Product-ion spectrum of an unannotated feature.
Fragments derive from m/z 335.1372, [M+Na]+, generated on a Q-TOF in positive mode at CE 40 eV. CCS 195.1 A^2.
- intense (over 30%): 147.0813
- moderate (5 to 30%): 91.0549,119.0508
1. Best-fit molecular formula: C18H20N2O3
2. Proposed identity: N-[(2-methyl-2,3-dihydro-1-benzofuran-5-yl)methyl]-4,5,6,7-tetrahydro-1,2-benzoxazole-3-carboxamide
3. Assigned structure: CC1Cc2cc(CNC(=O)c3noc4c3CCCC4)ccc2O1
